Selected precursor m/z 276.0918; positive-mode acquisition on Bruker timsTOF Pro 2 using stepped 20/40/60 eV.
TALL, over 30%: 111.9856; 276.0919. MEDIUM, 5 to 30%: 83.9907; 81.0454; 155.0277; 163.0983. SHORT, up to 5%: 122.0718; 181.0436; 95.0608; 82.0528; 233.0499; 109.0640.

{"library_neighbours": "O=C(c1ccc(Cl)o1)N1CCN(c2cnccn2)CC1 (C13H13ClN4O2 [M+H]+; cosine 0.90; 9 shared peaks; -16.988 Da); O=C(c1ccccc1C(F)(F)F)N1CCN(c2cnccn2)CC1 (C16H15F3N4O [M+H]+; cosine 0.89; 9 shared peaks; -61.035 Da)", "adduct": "[M+H]+", "formula": "C12H13N5OS", "fragments": "163.0983 C8H11N4+, 155.0277 C6H7N2OS+, 111.9856 C4H2NOS+, 83.9907 C3H2NS+, 81.0454 C4H5N2+", "groups": "amide, piperazine, thiazole", "smiles": "O=C(c1cncs1)N1CCN(c2cnccn2)CC1"}
